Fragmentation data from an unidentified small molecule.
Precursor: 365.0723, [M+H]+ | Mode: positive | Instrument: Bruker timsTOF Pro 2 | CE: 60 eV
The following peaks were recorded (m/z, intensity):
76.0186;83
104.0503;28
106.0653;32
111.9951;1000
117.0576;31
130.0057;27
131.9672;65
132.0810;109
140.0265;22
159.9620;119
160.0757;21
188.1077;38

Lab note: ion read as [M+H]+, so M = 365.0723 - 1.0073 = 364.0650 Da.
Mass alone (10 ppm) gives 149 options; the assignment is C17H17ClN2O3S, error +0.5 ppm, RDBE 10.
Main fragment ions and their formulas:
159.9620 C5H3ClNOS+, loss of C12H15NO2
132.0810 C9H10N+, loss of C8H8ClNO3S
131.9672 C4H3ClNS+, loss of C13H15NO3
111.9951 C5H3ClN+, loss of C12H15NO3S
76.0186 C5H2N+, loss of C12H16ClNO3S
Possible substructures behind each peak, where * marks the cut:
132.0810 *N1CCCc2ccccc21
111.9951 *c1ncccc1Cl
76.0186 *c1cccnc1*
So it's CC(C(=O)N1CCCc2ccccc21)S(=O)(=O)c1ncccc1Cl, which fits C17H17ClN2O3S.
